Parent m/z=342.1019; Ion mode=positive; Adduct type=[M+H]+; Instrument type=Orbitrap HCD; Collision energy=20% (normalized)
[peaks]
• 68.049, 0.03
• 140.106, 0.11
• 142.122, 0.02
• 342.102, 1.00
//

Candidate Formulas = C7H19Cl2F2N7O2 (+0.3 ppm), C16H21ClNO3P (-0.4 ppm), C17H21Cl2NO2 (-0.9 ppm), C13H22ClFNO4P (-3.7 ppm); 40 CHNOPSFCl formulas within 5 ppm
Formula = C17H21Cl2NO2
Precursor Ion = C17H22Cl2NO2+
Rdbe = 7
Groups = amide; methoxy; benzene ring; piperidine; pyrrolidine; aryl chloride
Smiles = COC1CC2CCC(C1)N2C(=O)CCc1ccc(Cl)c(Cl)c1
